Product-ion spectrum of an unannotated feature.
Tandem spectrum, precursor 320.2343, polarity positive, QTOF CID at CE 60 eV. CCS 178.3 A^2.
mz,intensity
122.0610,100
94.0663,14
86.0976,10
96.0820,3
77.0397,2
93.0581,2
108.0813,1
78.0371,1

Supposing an [M+H]+ ion, M works out to 320.2343 - 1.0073 = 319.2270 Da.
Within 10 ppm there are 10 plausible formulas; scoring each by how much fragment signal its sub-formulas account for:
C15H30FN3O3 -0.3 ppm, 99%
C11H29N9S +1.1 ppm, 98%
C18H29N3O2 +3.3 ppm, 99%
C13H30ClN7 +6.0 ppm, 85%
Rather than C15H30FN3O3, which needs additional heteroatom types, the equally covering C18H29N3O2 is selected (+3.3 ppm, RDBE 6).
Candidate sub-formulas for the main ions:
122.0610 C7H8NO+, loss of C11H22N2O
94.0663 C6H8N+, loss of C12H22N2O2
86.0976 C5H12N+, loss of C13H18N2O2
Product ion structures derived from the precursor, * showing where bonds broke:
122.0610 *C(=O)c1ccc(C)n1C
94.0663 *c1ccc(C)n1C
86.0976 *N1CCCCC1
In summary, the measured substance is O=C(NCC1(N2CCCCC2)CCOCC1)c1ccc(C)n1C, of composition C18H29N3O2.
